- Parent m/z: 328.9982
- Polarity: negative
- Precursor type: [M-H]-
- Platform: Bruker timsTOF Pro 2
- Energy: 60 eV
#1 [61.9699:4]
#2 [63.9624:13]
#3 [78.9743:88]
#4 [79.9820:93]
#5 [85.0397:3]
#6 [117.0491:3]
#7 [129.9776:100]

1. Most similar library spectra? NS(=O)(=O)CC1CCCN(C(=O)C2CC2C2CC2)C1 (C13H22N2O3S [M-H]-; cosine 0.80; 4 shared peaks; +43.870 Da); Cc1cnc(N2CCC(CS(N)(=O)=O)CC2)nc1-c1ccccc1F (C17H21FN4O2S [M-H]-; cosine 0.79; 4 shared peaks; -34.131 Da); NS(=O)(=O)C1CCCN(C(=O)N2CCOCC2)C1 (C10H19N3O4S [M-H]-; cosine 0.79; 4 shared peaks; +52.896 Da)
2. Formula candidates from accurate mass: C11H8F2N4O2S2 (-0.6 ppm), C10H10ClF3N2O3S (+0.6 ppm), C14H4F2N4O2S (+9.6 ppm); 112 CHNOPSFCl formulas within 10 ppm
3. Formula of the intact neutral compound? C10H10ClF3N2O3S
4. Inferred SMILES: O=C(NCCNS(=O)(=O)C(F)F)c1cccc(F)c1Cl
